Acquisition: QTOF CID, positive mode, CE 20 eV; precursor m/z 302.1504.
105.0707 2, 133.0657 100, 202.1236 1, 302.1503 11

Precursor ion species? [M+H]+. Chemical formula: C16H19N3O3. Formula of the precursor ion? C16H20N3O3+. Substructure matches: amide; benzene ring; pyrazole. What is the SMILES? CCc1ccccc1C(=O)NC1COCC1Oc1cn[nH]c1. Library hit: 2-ethyl-N-[(3S,4S)-4-(1H-pyrazol-4-yloxy)oxolan-3-yl]benzamide.
